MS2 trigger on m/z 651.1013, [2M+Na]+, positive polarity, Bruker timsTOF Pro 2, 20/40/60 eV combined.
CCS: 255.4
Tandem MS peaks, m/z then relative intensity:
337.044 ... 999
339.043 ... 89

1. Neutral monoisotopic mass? 314.0548
2. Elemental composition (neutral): C16H14N2OS2
3. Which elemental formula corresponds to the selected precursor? C32H28N4NaO2S4+
4. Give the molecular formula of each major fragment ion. 337.044 C16H14N2NaOS2+
